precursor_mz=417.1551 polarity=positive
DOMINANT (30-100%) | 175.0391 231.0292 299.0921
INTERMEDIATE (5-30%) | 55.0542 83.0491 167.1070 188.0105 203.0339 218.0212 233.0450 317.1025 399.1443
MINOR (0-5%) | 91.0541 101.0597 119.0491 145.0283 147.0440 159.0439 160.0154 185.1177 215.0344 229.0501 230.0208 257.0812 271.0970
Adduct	[M+H]+
Candidate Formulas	C22H24O8 (+1.7 ppm), C23H23ClF2N2O (+2.7 ppm), C16H20N10O2S (-3.2 ppm), C21H19F3N4O2 (+4.4 ppm), C19H16N10O2 (+4.9 ppm); 89 CHNOPSFCl formulas within 5 ppm
Formula	C22H24O8
Fragments	299.0921 C17H15O5+, 231.0292 C12H7O5+, 175.0391 C10H7O3+
Rdbe	11
Class	Coumarins and derivatives / Furanocoumarins
Name	[3-Hydroxy-1-(4-methoxy-7-oxofuro[3,2-g]chromen-9-yl)oxy-3-methylbutan-2-yl] (E)-2-methylbut-2-enoate
Smiles	C(C)(=CC)C(=O)OC(COc1c2occc2c(OC)c2ccc(=O)oc12)C(C)(C)O
Instrument	Orbitrap ID-X
Collision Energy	NCE 15/20/60 merged
